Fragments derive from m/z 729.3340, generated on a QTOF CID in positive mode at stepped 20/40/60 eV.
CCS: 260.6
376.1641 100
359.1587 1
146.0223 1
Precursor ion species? [2M+Na]+
Composition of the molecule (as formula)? C20H23N3O3
Note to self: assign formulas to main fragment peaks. 376.1641 C20H23N3NaO3+
Substructures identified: amide; methoxy; benzene ring; pyridine; pyrrolidine
Identify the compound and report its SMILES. COc1c(C)ccc(NC(=O)C2CCCN2C(=O)c2ccccn2)c1C
